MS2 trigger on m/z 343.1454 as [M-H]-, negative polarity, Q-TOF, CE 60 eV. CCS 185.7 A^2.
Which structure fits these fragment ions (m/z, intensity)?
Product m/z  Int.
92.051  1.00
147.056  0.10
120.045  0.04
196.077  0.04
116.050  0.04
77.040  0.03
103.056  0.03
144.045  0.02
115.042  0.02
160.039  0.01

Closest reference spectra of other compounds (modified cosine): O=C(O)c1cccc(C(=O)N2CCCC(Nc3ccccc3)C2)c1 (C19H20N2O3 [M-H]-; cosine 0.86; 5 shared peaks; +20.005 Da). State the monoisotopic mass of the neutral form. 344.1525. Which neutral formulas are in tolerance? C22H20N2O2 (+0.6 ppm), C12H26F2N4OS2 (+3.1 ppm), C14H21FN4O5 (+8.9 ppm), C13H23F3N2O5 (-9.4 ppm), C12H23F3N4O2S (+9.6 ppm); 63 CHNOPSFCl formulas within 10 ppm. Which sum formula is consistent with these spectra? C22H20N2O2. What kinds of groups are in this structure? amide, benzene ring. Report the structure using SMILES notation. O=C(NC(Cc1ccccc1)C(=O)Nc1ccccc1)c1ccccc1.
